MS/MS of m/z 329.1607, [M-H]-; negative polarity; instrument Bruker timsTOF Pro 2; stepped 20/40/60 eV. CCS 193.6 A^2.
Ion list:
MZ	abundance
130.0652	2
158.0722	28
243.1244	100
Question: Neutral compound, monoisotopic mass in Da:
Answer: 330.1692
Question: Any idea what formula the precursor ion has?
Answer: C17H21N4O3-
Question: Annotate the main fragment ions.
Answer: 243.1244 C13H15N4O-; 158.0722 C9H8N3-
Question: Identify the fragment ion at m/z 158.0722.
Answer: C9H8N3-
Question: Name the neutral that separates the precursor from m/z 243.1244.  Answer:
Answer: C4H6O2
Question: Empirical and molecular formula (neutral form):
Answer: C17H22N4O3
Question: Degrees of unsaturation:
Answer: 9
Question: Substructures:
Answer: ester; amide; methoxy; benzene ring
Question: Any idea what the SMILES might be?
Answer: COC(=O)CCN(C(=O)c1cccc(-c2n[nH]c(C)n2)c1)C(C)C
